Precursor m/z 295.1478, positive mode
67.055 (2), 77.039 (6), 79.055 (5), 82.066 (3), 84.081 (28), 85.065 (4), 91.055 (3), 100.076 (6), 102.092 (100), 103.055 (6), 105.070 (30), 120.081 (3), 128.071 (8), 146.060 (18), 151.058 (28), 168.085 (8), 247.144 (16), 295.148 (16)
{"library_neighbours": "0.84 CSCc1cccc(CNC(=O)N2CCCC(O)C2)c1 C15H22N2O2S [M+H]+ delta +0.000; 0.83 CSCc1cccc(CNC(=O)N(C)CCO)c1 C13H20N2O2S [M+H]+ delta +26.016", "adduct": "[M+H]+", "formula": "C15H22N2O2S", "fragments": "151.058 C9H11S+, 146.060 C9H8NO+, 105.070 C8H9+, 102.092 C5H12NO+, 84.081 C5H10N+", "groups": "alcohol; urea; thioether; benzene ring; pyrrolidine", "smiles": "CSCc1cccc(CNC(=O)N2CCCC2CO)c1", "instrument": "Bruker timsTOF Pro 2", "collision_energy": "stepped 20/40/60 eV", "ccs": "166.8"}
